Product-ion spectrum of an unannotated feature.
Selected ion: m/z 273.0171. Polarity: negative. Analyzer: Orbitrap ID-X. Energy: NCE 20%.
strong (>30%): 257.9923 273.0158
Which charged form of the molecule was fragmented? [M-H]-. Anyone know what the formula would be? C11H11ClO6. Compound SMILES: COc1c(O)c(Cl)c2c(c1O)C(=O)OC(C)C2O.
